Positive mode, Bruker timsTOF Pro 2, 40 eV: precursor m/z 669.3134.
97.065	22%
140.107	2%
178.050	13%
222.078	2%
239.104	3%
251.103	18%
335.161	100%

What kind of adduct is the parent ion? [2M+H]+. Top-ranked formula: C17H22N2O5. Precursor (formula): C34H45N4O10+. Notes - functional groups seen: amide; benzene ring; morpholine. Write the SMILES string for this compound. NC(=O)COc1cccc(C(=O)N2CCOC3(CCCOC3)C2)c1. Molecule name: 2-(3-{1,8-dioxa-4-azaspiro[5.5]undecane-4-carbonyl}phenoxy)acetamide.
